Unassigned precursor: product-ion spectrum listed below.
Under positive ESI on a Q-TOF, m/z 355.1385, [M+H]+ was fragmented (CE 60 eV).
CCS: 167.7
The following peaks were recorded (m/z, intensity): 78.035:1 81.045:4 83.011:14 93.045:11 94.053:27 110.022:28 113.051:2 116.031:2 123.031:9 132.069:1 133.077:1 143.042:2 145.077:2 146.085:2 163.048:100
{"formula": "C16H17F3N4O2", "smiles": "Cc1c(NCc2ccn(CC(F)(F)F)n2)cccc1N1CCOC1=O"}
